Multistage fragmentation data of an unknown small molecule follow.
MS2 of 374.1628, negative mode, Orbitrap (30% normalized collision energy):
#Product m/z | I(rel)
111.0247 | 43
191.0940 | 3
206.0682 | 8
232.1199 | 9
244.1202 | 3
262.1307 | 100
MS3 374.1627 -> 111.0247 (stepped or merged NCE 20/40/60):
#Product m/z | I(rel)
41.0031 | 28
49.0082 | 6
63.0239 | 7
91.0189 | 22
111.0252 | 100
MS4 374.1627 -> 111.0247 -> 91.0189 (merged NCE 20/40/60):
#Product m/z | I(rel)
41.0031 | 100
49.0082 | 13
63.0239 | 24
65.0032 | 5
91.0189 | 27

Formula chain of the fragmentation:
C18H21FN5O3- -(C12H17N5O2)-> C6H4FO- -(FH)-> C6H3O-
Anyone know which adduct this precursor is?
[M-H]-
Formula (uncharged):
C18H22FN5O3
Deduced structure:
CC(C)(C)n1ncc2c(=O)[nH]c(NCC(O)COc3ccc(F)cc3)nc21
